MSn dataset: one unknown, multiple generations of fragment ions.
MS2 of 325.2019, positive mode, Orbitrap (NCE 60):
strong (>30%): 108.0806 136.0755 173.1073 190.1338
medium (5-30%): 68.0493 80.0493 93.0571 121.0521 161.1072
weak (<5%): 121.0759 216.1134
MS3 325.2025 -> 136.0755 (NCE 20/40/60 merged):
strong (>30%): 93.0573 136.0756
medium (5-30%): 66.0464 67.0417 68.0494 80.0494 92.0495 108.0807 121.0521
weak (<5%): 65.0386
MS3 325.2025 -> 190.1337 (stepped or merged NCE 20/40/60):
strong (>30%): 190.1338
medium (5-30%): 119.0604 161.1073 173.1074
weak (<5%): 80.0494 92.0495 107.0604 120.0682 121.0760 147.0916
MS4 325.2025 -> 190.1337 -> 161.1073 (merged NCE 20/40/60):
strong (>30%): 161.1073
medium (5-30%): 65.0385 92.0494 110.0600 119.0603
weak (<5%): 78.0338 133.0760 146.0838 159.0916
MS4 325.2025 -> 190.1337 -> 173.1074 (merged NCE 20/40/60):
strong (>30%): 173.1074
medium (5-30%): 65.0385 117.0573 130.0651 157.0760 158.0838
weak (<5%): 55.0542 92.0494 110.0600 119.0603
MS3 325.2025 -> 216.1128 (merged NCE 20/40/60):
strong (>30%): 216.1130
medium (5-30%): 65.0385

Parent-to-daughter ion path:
C19H25N4O+ -(C11H15N3)-> C8H10NO+
C19H25N4O+ -(C8H9NO)-> C11H16N3+ -(CH3N)-> C10H13N2+
C19H25N4O+ -(C8H9NO)-> C11H16N3+ -(H3N)-> C11H13N2+
C19H25N4O+ -(C7H11N)-> C12H14N3O+
1. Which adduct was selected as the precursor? [M+H]+
2. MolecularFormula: C19H24N4O
3. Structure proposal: CC(C)c1[nH]ccc1C(=O)N1Cc2ncccc2N2CCCC2C1
